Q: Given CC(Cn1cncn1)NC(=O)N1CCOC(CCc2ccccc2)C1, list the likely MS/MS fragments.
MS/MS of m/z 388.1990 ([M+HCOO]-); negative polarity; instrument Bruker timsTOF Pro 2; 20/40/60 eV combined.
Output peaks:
68.0261 (20%)
131.0496 (5%)
133.0656 (28%)
190.1221 (4%)
342.1930 (100%)
